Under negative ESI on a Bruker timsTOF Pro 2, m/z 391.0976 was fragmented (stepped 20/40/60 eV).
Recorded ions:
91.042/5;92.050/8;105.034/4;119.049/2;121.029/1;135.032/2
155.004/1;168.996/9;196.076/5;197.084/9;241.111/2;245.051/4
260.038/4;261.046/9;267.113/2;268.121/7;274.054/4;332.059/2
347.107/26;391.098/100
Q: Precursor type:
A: [M-H]-
Q: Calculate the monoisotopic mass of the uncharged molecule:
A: 392.1042
Q: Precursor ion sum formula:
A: C18H19N2O6S-
Q: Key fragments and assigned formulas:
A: 347.107 C17H19N2O4S-; 168.996 C7H5O3S-; 92.050 C6H6N-
Q: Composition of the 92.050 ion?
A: C6H6N-
Q: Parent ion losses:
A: CO2 (carbon dioxide) to 347.107
Q: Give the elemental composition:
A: C18H20N2O6S
Q: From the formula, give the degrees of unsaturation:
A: 10
Q: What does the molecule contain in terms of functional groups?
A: carboxylic acid; amide; methoxy; aniline nitrogen; sulfonamide; benzene ring
Q: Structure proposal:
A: COc1ccc(CCNC(C)=O)cc1S(=O)(=O)Nc1cccc(C(=O)O)c1
